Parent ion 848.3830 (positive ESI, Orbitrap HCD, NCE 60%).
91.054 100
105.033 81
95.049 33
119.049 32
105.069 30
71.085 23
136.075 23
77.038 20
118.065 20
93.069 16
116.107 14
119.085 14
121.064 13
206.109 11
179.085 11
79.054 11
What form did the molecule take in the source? [M+H]+
Determine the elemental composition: C46H57NO14
Fragment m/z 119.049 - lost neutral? C38H51NO13
How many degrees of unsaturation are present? 19
Structure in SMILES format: CCCCCC(=O)NC(c1ccccc1)C(O)C(=O)OC1CC2(O)C(OC(=O)c3ccccc3)C3C4(OC(C)=O)COC4CC(O)C3(C)C(=O)C(OC(C)=O)C(=C1C)C2(C)C
Compound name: Taxol C
Which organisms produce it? Taxus cuspidata, Taxus baccata, Taxus wallichiana, Taxus canadensis
